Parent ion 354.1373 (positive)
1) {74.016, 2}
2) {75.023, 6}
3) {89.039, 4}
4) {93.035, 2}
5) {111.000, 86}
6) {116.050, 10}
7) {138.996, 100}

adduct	[M+H]+
candidate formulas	C12H22Cl2FN7 (+0.7 ppm), C20H20ClN3O (+1.5 ppm), C13H23NO10 (-6.2 ppm), C13H16F5N5O (+7.1 ppm), C15H22F3NO3S (+7.9 ppm); 67 CHNOPSFCl formulas within 10 ppm
formula	C20H20ClN3O
precursor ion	C20H21ClN3O+
fragments	138.996 C7H4ClO+; 116.050 C8H6N+; 111.000 C6H4Cl+; 89.039 C7H5+; 75.023 C6H3+
smiles	c1cccc(C(=O)N2CCCN(Cc3ccc(C#N)cc3)CC2)c1Cl
instrument	Bruker timsTOF Pro 2
collision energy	60 eV
ccs	183.0
